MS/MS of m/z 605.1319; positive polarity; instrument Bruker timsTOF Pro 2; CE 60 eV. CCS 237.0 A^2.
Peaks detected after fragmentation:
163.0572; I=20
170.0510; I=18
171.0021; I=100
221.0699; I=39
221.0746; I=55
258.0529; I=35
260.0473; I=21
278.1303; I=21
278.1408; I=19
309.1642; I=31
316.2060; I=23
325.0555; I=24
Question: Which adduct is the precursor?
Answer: [2M+H]+
Question: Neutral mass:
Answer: 302.0634
Question: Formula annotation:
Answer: C13H13ClF2N2O2
Question: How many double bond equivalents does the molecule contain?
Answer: 7
Question: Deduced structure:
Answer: c1cc(C)c(Cl)c(F)c1C(=O)N1CC(F)CC1C(N)=O
Question: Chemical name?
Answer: (2S,4R)-1-(3-chloro-2-fluoro-4-methylbenzoyl)-4-fluoropyrrolidine-2-carboxamide
